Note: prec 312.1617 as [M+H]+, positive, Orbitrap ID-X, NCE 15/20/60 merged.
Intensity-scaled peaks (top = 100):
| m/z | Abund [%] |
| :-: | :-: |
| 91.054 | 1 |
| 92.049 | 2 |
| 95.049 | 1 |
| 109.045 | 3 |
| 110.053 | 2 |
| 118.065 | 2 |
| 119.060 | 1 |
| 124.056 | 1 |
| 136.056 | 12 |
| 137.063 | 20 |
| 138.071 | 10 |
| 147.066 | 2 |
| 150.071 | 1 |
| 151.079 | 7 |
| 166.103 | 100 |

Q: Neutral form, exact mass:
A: 311.1546
Q: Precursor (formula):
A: C17H19FN5+
Q: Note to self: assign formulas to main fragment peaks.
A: 166.103 C10H13FN+; 151.079 C9H10FN+; 138.071 C8H9FN+; 137.063 C8H8FN+; 136.056 C8H7FN+
Q: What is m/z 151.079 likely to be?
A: C9H10FN+
Q: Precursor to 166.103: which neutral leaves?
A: C7H6N4
Q: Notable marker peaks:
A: 109.045 = fluorobenzyl
Q: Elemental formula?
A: C17H18FN5
Q: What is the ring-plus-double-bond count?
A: 11
Q: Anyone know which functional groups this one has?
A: aniline nitrogen; benzene ring; aryl fluoride
Q: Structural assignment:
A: CCc1cc(NC(C)c2nnnn2-c2ccccc2)ccc1F
